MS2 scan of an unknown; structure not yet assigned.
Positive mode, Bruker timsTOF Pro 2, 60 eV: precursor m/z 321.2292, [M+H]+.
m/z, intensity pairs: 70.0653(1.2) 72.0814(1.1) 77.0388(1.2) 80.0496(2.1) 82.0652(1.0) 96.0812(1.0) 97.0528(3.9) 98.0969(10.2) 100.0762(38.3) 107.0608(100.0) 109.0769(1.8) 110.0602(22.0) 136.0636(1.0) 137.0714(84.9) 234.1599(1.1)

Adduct [M+H]+ -> M = 321.2292 - 1.0073 = 320.2219 Da
10 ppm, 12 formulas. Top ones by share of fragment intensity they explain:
C10H28N10S 0.0 ppm, 63%
C17H28N4O2 +2.2 ppm, 100%
C12H29ClN8 +4.8 ppm, 52%
Scoring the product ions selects C17H28N4O2 (mass error +2.2 ppm, RDBE 6).
Here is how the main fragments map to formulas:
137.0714 C7H9N2O+, loss of C10H20N2O
110.0602 C6H8NO+, loss of C11H21N3O
107.0608 C6H7N2+, loss of C11H22N2O2
100.0762 C5H10NO+, loss of C12H19N3O; methylene-morpholinium
98.0969 C6H12N+, loss of C11H17N3O2
Possible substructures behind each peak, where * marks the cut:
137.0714 *Cc1n[nH]c2c1COCC2
110.0602 *C(*)CN1CCOCC1
100.0762 *CN1CCOCC1
Output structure c12c(CN3CCCC(CN4CCOCC4)C3)n[nH]c1CCOC2, formula C17H28N4O2.
WARNING: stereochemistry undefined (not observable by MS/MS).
